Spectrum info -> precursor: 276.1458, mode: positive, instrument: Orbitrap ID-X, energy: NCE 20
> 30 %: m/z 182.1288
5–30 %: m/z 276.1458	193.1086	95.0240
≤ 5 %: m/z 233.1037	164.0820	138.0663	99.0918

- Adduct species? [M+H]+
- Based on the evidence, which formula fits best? C13H17N5O2
- What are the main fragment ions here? 193.1086 C9H13N4O+, 182.1288 C9H16N3O+, 95.0240 C4H3N2O+
- RDB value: 8
- Connectivity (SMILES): c1(C(=O)N2CCN(Cc3cc(C)on3)CC2)cn[nH]c1
